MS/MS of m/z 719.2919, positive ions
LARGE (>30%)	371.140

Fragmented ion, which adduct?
[2M+Na]+
Top-ranked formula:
C18H24N2O3S
Instrument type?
Bruker timsTOF Pro 2
Which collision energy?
40 eV
CCS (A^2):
271.5
